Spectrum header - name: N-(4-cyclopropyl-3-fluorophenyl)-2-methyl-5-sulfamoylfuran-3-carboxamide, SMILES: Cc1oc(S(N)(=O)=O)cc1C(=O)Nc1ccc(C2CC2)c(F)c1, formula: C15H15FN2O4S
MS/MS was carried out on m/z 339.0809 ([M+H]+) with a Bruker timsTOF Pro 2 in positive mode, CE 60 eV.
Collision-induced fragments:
peak, mz, Abundance
1, 69.0330, 3
2, 80.0255, 5
3, 96.0454, 5
4, 97.0287, 14
5, 103.0551, 3
6, 108.0208, 7
7, 109.0286, 21
8, 111.0485, 3
9, 124.0568, 2
10, 128.9645, 30
11, 133.0440, 2
12, 188.0019, 100
13, 189.9990, 7
CCS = 187.7
